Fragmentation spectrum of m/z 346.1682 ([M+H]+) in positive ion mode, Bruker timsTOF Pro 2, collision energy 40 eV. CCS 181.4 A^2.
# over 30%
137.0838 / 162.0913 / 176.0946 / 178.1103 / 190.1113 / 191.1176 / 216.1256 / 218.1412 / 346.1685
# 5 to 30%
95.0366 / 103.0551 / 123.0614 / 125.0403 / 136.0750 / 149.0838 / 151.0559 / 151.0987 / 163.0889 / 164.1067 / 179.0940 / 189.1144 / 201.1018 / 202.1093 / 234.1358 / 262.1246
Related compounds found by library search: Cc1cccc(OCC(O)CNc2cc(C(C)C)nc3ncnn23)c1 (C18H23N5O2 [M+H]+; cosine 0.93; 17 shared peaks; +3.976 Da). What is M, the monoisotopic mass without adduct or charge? 345.1601. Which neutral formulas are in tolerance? C16H27NO5S (-0.2 ppm), C18H24N3O2P (+0.9 ppm), C17H20FN5O2 (+2.4 ppm), C12H29ClN3O4P (+7.3 ppm), C10H25F2N7S2 (+8.2 ppm); 49 CHNOPSFCl formulas within 10 ppm. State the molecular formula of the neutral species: C17H20FN5O2. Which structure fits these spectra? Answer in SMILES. CC(C)c1cc(NCC(O)COc2cccc(F)c2)n2ncnc2n1.
